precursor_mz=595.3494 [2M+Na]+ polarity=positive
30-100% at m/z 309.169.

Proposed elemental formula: C16H22N4O. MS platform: Bruker timsTOF Pro 2. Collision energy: 20/40/60 eV combined. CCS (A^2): 246.6.
